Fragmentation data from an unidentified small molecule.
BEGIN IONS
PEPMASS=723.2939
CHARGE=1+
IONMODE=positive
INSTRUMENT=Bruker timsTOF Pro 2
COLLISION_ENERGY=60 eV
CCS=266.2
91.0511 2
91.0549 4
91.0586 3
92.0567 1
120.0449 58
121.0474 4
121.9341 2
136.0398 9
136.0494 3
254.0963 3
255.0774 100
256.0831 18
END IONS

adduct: [2M+H]+
neutral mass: 361.1426
fragments: 255.0774 C14H11N2O3+; 136.0398 C7H6NO2+; 120.0449 C7H6NO+
formula: C21H19N3O3
rdbe: 14
smiles: Cc1cc(=O)[nH]cc1C(=O)Nc1ccc(C(=O)NCc2ccccc2)cc1
